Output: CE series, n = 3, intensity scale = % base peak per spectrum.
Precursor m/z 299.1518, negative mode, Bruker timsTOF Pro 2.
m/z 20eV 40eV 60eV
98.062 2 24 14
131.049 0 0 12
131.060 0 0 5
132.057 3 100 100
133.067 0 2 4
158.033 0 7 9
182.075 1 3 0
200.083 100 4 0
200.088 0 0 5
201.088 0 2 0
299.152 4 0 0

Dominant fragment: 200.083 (C11H10N3O-) at low energy, 132.057 (C7H6N3-) at high energy.
- Identify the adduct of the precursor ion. [M-H]-
- Main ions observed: 200.083 C11H10N3O-; 132.057 C7H6N3-; 98.062 C5H8NO-
- Elemental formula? C16H20N4O2
- SMILES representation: CC(CC(=O)Nc1cccc2[nH]cnc12)N1CCCCC1=O
